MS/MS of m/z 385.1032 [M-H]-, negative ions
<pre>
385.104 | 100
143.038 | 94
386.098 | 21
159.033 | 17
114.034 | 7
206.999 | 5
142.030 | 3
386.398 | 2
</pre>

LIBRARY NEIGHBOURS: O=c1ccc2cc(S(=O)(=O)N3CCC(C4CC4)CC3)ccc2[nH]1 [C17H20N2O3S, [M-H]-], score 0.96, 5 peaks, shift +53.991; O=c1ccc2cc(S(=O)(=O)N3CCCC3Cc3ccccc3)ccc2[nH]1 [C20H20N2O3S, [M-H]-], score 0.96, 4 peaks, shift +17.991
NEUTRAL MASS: 386.1100
FORMULA: C20H19FN2O3S
FRAGMENTS: 206.999 C9H5NO3S-; 143.038 C9H5NO-; 114.034 C8H4N-
SMILES: O=c1ccc2cc(S(=O)(=O)N3CCCC3Cc3ccc(F)cc3)ccc2[nH]1
NAME: 6-({2-[(4-fluorophenyl)methyl]pyrrolidin-1-yl}sulfonyl)-1,2-dihydroquinolin-2-one
INSTRUMENT: Bruker timsTOF Pro 2
COLLISION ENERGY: 20/40/60 eV combined
CCS: 204.3
